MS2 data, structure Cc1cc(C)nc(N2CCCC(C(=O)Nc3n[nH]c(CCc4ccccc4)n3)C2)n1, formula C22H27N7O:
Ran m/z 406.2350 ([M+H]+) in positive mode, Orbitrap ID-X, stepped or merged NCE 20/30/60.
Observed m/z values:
data = {67.054: (0.02, "C5H7+"), 125.071: (0.15, "C6H9N2O+"), 136.087: (0.20, "C7H10N3+"), 150.103: (0.07, "C8H12N3+"), 162.103: (0.36, "C9H12N3+"), 189.114: (0.03, "C10H13N4+"), 190.134: (0.82, "C11H16N3+"), 200.118: (0.06, "C12H14N3+"), 218.129: (1.00, "C12H16N3O+"), 406.235: (0.26, "C22H28N7O+")}
